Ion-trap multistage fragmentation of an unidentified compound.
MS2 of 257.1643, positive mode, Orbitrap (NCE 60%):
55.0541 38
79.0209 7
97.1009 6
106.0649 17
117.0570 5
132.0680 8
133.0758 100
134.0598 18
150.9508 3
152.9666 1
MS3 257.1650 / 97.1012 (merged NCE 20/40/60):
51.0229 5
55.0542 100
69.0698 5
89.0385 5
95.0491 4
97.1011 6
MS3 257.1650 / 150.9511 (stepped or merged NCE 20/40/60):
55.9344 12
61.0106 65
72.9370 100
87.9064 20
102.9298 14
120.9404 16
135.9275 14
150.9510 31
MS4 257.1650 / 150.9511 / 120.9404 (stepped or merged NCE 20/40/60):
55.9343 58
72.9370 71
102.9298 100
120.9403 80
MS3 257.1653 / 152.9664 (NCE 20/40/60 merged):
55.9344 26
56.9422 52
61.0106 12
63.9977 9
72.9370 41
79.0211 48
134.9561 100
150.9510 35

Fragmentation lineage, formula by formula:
C16H21N2O+, minus C9H8N2O gives C7H13+
1. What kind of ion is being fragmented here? [M+H]+
2. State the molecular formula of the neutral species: C16H20N2O
3. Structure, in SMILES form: O=C(CC1CCCCC1)Nc1cccc2[nH]ccc12
